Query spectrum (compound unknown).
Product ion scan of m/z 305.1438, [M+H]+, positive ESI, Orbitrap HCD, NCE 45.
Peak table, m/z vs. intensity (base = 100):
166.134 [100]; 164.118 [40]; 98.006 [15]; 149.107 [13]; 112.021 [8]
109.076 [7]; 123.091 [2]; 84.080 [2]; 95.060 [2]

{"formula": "C15H20N4OS", "smiles": "Cc1cc(C2CCN(C(=O)CCc3cncs3)CC2)n[nH]1"}
